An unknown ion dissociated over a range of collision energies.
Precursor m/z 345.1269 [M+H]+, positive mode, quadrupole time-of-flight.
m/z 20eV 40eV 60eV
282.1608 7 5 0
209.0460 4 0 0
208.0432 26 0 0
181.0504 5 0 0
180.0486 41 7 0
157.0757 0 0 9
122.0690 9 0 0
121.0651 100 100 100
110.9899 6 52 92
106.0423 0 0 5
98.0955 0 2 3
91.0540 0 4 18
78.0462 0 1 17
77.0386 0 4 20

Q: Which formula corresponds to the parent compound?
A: C18H20N2O3S
Q: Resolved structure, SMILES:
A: COc1ccc(CNC(=O)C2CCCN2C(=O)c2cccs2)cc1
